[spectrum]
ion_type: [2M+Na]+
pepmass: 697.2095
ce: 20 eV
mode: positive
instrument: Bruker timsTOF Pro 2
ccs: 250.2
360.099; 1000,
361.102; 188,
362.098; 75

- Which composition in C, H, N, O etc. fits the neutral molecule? C15H19N3O4S
- Unsaturation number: 8
